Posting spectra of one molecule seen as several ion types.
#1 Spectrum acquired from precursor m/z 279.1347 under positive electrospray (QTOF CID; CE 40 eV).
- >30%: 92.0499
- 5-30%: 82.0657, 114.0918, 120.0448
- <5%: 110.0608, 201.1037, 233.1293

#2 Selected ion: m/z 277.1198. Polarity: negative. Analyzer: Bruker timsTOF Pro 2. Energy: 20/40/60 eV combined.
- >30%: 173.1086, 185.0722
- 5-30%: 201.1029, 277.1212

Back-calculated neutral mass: 278.1274 from 279.1347 as [M+H]+, 278.1271 from 277.1198 as [M-H]-.
Formula	C14H18N2O4
Fragments	from the [M-H]- precursor, 201.1029 C12H13N2O-; 185.0722 C11H9N2O-; 173.1086 C11H13N2-
Smiles	COCC1(C(=O)O)CCCN1C(=O)c1ncccc1C
